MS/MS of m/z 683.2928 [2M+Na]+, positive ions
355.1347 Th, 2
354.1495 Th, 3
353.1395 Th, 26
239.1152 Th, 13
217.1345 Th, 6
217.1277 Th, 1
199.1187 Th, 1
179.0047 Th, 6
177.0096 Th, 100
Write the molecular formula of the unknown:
C17H22N4OS
What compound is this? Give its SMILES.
Cn1ccnc1SCC(=O)Nc1ccccc1N1CCCCC1
Instrument:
Bruker timsTOF Pro 2
Which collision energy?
60 eV
Collision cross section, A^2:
258.8
